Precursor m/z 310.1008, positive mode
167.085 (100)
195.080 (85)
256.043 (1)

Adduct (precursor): [M+H]+. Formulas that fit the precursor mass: C17H15N3OS (-0.2 ppm), C15H17FNO3P (+1.7 ppm), C6H15ClF3N7O2 (+2.4 ppm); 22 CHNOPSFCl formulas within 5 ppm. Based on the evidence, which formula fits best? C17H15N3OS. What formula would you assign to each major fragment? 195.080 C14H11O+; 167.085 C13H11+. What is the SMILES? Cn1cnnc1SCc1ccc(C(=O)c2ccccc2)cc1. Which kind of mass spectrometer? Orbitrap ID-X. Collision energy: 30% (normalized).
